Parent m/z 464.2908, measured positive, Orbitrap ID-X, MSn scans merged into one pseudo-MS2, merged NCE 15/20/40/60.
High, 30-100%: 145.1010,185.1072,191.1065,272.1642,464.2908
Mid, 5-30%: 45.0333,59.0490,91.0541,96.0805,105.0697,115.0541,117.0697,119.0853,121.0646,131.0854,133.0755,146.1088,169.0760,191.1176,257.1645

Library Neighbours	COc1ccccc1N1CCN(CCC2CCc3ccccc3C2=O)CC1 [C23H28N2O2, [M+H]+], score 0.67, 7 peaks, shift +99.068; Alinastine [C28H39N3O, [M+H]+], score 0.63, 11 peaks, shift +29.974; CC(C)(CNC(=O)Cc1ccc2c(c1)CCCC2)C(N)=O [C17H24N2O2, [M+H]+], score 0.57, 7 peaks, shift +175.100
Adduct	[M+H]+
Candidate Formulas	C28H37N3O3 (+0.1 ppm), C24H41F3NO2P (+1.8 ppm), C23H38ClN7O (+1.9 ppm), C23H46ClN3S2 (+2.9 ppm); 38 CHNOPSFCl formulas within 5 ppm
Formula	C28H37N3O3
Fragments	272.1642 C17H22NO2+, 185.1072 C12H13N2+, 145.1010 C11H13+
Class	Organoheterocyclic compounds > Benzimidazoles
Smiles	CCOCCn1c(C2CCN(CCc3ccc(C(C)(C)C(=O)O)cc3)CC2)nc2ccccc21
Name	Bilastine
